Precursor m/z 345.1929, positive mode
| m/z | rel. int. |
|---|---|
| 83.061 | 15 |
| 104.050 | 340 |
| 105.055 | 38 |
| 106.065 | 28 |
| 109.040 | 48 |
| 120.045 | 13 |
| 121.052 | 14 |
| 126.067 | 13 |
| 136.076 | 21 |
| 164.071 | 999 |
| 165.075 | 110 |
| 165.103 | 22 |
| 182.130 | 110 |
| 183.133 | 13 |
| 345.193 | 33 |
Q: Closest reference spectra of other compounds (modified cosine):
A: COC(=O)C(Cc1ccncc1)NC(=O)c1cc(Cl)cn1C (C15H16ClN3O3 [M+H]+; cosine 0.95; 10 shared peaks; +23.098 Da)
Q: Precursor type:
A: [M+H]+
Q: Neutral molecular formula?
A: C18H24N4O3
Q: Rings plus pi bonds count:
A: 9
Q: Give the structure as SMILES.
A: COC(=O)C(Cc1ccncc1)NC(=O)c1cnn(CC(C)C)c1C
Q: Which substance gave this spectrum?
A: methyl 2-{[5-methyl-1-(2-methylpropyl)-1H-pyrazol-4-yl]formamido}-3-(pyridin-4-yl)propanoate
Q: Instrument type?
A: Bruker timsTOF Pro 2
Q: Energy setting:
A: 20/40/60 eV combined
Q: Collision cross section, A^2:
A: 191.8
